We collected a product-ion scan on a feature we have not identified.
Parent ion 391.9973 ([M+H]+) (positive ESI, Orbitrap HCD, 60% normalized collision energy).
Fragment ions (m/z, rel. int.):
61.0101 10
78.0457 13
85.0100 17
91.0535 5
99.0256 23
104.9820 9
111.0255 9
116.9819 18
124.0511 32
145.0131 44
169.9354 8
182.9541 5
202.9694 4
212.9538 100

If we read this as [M+H]+, the neutral should be 391.9973 - 1.0073 = 390.9900 Da.
Allowing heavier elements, C14H18BrNO3S2 fits at -2.9 ppm (RDBE 6).
Reading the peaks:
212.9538 C8H6BrO2+, loss of C6H13NOS2
145.0131 C6H9S2+, loss of C8H10BrNO3
116.9819 C4H5S2+, loss of C10H14BrNO3
99.0256 C5H7S+, loss of C9H12BrNO3S
85.0100 C4H5S+, loss of C10H14BrNO3S
Match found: C14H18BrNO3S2 / C1SCCSCC1(O)CNC(=O)c1cc(OC)ccc1Br
